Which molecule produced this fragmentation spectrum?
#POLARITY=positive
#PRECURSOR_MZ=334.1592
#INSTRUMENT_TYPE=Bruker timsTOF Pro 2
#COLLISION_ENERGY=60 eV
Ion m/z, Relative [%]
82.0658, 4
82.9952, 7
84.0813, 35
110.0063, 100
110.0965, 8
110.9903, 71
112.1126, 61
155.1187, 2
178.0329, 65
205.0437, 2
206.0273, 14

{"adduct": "[M+H]+", "fragments": "178.0329 C9H8NOS+; 112.1126 C7H14N+; 84.0813 C5H10N+", "formula": "C17H23N3O2S", "rdbe": "8", "smiles": "CCN1CCC(NC(=O)Cc2nc(-c3ccsc3)oc2C)CC1"}
